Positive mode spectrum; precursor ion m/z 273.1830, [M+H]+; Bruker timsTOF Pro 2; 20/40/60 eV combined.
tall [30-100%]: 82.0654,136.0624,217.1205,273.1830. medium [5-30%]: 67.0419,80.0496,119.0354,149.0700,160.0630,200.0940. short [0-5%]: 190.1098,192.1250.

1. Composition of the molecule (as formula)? C14H20N6
2. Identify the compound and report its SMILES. CC(C)(C)n1ncc2c(N3CC4CC4(N)C3)ncnc21
